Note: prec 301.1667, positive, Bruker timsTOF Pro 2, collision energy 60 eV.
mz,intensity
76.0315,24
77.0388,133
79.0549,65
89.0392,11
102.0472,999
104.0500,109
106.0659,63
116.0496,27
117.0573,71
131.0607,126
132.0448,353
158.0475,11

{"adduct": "[M+H]+", "formula": "C16H20N4O2", "smiles": "CCCc1nc(C(NC(=O)NC2CC2)c2ccccc2)no1", "name": "3-cyclopropyl-1-[phenyl(5-propyl-1,2,4-oxadiazol-3-yl)methyl]urea"}
